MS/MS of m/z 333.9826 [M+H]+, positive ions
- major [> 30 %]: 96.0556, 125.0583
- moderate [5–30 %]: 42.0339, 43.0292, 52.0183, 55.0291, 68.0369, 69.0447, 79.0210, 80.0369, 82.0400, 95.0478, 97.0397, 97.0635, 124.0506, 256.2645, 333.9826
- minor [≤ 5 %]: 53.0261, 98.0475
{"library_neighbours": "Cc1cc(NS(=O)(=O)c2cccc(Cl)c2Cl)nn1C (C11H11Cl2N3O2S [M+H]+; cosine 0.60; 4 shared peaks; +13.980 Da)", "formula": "C11H9Cl2N3O3S", "fragments": "125.0583 C5H7N3O+; 124.0506 C5H6N3O+; 97.0635 C4H7N3+; 96.0556 C4H6N3+; 95.0478 C4H5N3+; 82.0400 C3H4N3+; 80.0369 C4H4N2+; 69.0447 C3H5N2+", "smiles": "c1ccc(Cl)c(Cl)c1S(=O)(=O)Nc1nccnc1OC", "instrument": "Orbitrap ID-X, MSn scans merged into one pseudo-MS2", "collision_energy": "merged NCE 20/30/40/60"}
